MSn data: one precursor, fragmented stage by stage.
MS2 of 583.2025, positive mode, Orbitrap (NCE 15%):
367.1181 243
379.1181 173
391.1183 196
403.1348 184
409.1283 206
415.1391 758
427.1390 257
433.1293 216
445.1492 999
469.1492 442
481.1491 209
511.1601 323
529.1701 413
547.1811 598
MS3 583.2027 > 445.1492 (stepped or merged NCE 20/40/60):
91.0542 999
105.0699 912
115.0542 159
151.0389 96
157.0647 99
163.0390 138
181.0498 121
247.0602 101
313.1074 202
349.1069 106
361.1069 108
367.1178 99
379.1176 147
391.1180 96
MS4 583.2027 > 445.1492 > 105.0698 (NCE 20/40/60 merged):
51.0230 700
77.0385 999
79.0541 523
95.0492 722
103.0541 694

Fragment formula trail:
C27H35O14+ -(C4H10O5)-> C23H25O9+ -(C15H16O9)-> C8H9+
What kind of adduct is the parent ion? [M+H]+
Formula: C27H34O14
Putative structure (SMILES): O=C(CCc1ccccc1)c1c(O)c(C2OC(CO)C(O)C(O)C2O)c(O)c(C2OC(CO)C(O)C(O)C2O)c1O
